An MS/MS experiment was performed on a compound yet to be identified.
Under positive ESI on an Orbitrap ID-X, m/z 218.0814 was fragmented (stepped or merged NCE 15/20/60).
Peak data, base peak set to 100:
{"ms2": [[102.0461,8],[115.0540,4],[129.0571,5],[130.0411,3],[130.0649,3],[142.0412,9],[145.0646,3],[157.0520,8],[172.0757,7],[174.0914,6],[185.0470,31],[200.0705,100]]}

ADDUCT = [M+H]+
FORMULA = C12H11NO3
SMILES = COc1ccccc1-c1c[nH]cc1C(=O)O
